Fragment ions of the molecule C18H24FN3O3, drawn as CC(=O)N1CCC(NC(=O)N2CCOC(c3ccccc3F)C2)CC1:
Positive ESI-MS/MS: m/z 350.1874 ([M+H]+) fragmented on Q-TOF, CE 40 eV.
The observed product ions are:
strong (>30%): 182.0981 [C10H13FNO+] 164.0876 [C10H11FN+]
medium (5-30%): 127.0871 [C6H11N2O+] 138.0718 [C8H9FN+] 84.0808 [C5H10N+] 109.0450 [C7H6F+] 70.0290 [C3H4NO+] 137.0650 [C8H8FN+] 123.0604 [C8H8F+] 136.0561 [C8H7FN+] 147.0609 [C10H8F+] 169.0979 72.0444 [C3H6NO+] 208.0775 [C11H11FNO2+] 118.0656 [C8H8N+] 103.0543 [C8H7+] 135.0606 [C9H8F+] 126.0914 [C7H12NO+] 162.0718 [C10H9FN+] 139.0561 [C8H8FO+]
CCS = 182.8
